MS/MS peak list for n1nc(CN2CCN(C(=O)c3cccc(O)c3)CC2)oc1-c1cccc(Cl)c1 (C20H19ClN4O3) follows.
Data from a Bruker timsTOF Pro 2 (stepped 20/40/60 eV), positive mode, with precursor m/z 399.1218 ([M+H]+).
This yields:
s (over 30%): m/z 121.029; 219.113
m (5 to 30%): m/z 93.034; 164.072
w (up to 5%): m/z 399.119
Collision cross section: 204.3
